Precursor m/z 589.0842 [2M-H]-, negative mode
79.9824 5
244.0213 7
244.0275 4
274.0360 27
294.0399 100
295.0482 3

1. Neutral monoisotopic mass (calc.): 295.0461
2. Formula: C9H14FN3O3S2
3. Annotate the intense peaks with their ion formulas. 79.9824 H2NO2S-
4. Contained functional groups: alcohol; sulfonamide; pyrrolidine; thiazole
5. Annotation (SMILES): Cc1nc(N2CC(F)CC2CO)sc1S(N)(=O)=O
6. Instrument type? Bruker timsTOF Pro 2
7. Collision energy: 40 eV
8. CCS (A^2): 216.9
